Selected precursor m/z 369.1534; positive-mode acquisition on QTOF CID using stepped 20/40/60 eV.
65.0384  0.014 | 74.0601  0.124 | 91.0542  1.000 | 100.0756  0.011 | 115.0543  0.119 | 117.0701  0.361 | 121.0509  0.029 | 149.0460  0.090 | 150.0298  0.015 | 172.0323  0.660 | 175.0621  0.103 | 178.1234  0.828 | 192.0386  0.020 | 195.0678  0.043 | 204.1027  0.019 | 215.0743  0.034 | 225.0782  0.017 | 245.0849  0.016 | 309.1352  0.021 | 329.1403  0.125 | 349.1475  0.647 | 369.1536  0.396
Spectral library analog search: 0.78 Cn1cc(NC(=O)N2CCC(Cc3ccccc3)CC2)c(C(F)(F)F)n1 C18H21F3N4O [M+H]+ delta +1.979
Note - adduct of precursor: [M+H]+
Monoisotopic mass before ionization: 368.1460
Top-ranked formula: C17H19F3N4O2
Fragmentation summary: 349.1475 C17H19F2N4O2+, 117.0701 C9H9+, 91.0542 C7H7+
Any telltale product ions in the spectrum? 91.0542 = benzyl/tropylium
Predicted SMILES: Cn1cc(NC(=O)N2CCOC(Cc3ccccc3)C2)c(C(F)(F)F)n1
Q: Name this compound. 2-benzyl-N-[1-methyl-3-(trifluoromethyl)-1H-pyrazol-4-yl]morpholine-4-carboxamide
